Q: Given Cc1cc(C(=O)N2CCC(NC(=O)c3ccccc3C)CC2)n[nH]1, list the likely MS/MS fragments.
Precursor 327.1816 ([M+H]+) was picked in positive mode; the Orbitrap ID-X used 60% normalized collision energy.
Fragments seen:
{53.0383; 3 / 65.0383; 5 / 84.0805; 3 / 91.0538; 92 / 107.0488; 5 / 109.0392; 11 / 109.0644; 31 / 119.0488; 100 / 127.0498; 39 / 159.0414; 3 / 177.0659; 4}
